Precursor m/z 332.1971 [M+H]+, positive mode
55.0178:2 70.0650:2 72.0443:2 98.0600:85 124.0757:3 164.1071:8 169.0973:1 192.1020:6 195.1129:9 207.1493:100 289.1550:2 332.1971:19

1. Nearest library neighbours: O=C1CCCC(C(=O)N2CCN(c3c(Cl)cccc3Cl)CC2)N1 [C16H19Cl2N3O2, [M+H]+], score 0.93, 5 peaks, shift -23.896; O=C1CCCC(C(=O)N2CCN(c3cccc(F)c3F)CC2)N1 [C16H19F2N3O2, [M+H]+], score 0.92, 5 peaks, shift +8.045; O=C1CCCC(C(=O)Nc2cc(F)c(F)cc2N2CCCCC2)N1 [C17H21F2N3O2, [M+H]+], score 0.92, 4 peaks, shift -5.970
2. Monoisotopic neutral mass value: 331.1896
3. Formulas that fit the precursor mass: C18H25N3O3 (+0.7 ppm), C16H27F2N3S (+1.4 ppm), C15H26FN3O4 (-2.8 ppm), C12H26N7O2P (+3.8 ppm); 14 CHNOPSFCl formulas within 5 ppm
4. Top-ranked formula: C18H25N3O3
5. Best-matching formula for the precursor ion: C18H26N3O3+
6. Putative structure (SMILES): C1CN(c2ccccc2OCC)CCN1C(=O)C1CCCC(=O)N1
7. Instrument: Orbitrap ID-X
8. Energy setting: 30% (normalized)
